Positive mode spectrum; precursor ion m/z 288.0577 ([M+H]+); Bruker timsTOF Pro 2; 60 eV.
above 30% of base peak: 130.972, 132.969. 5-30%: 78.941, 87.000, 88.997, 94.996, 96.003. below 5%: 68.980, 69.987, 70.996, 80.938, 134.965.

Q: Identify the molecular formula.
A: C11H14ClN3O2S
Q: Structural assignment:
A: NC(=O)C1CN(Cc2ccc(Cl)s2)CC1C(N)=O
